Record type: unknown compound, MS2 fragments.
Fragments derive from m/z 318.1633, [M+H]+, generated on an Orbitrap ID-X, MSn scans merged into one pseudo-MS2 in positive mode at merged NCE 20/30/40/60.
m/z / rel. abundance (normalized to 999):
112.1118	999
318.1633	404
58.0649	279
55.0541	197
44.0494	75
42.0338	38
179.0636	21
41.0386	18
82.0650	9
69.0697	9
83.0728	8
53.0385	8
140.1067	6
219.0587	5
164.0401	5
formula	C17H23N3OS
groups	amide, tertiary amine, benzene ring, thiazole
smiles	Cc1cc(C)c2nc(NC(=O)CN3CCCCCC3)sc2c1
